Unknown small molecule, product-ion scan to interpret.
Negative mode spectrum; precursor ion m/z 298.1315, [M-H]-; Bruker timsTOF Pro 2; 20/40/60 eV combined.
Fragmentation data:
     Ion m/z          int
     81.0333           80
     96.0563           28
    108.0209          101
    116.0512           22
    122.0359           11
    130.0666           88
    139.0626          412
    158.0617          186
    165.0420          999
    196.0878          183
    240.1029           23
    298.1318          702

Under [M-H]-, neutral M equals 298.1315 + 1.0073 = 299.1388 Da.
Searched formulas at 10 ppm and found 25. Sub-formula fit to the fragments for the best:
C15H17N5O2 +1.8 ppm, 100%
C10H18ClN9 +4.7 ppm, 91%
C12H21N5O2S -9.4 ppm, 99%
Preferred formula C15H17N5O2 -- +1.8 ppm, RDBE 10, strongest fragment support.
Top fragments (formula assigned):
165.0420 C6H5N4O2-, loss of C9H11N
158.0617 C10H8NO-, loss of C5H8N4O
139.0626 C5H7N4O-, loss of C10H9NO
130.0666 C9H8N-, loss of C6H8N4O2
108.0209 C4H2N3O-, loss of C11H14N2O
These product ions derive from C1Cc2ccccc2CN1C(=O)Nc1cnn(CC(N)=O)c1, molecular formula C15H17N5O2.
